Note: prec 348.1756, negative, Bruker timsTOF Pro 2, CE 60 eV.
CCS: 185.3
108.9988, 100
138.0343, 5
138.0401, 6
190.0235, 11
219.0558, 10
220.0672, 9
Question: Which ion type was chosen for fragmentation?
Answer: [M-H]-
Question: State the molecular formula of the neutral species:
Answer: C18H27N3O2S
Question: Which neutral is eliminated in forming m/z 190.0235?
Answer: C9H20NO
Question: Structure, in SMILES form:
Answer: CCSc1cc(C(=O)N2CCCCC2C(=O)NC(C)(C)C)ccn1
Question: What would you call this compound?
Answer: N-tert-butyl-1-[2-(ethylsulfanyl)pyridine-4-carbonyl]piperidine-2-carboxamide
